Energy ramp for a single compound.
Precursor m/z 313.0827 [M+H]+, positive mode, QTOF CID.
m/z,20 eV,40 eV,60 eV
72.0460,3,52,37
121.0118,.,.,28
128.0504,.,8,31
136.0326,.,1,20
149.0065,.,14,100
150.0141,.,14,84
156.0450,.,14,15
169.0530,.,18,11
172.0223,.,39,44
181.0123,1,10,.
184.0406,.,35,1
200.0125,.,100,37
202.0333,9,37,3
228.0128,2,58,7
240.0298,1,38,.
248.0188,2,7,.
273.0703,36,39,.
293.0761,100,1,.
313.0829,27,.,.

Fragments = 293.0761 C14H14FN2O2S+, 273.0703 C14H13N2O2S+, 240.0298 C11H8F2NOS+, 228.0128 C12H6NO2S+, 72.0460 C3H6NO+
Formula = C14H14F2N2O2S
Smiles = CN(C)C(=O)Cc1nc(-c2ccccc2OC(F)F)cs1
